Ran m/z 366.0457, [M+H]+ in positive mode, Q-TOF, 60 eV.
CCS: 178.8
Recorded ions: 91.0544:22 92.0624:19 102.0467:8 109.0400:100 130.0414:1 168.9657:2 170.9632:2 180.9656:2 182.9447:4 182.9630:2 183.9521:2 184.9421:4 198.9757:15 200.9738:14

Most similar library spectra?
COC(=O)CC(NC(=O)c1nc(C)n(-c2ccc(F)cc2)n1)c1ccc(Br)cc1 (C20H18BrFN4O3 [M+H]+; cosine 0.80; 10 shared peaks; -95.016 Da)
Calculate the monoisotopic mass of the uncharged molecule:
365.0375
What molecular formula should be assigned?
C15H16BrN3O3
Give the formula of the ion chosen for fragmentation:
C15H17BrN3O3+
Class-specific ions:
91.0544 = benzyl/tropylium
RDBE:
9
Structure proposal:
COC(=O)CC(NC(=O)c1cc(C)n[nH]1)c1cccc(Br)c1
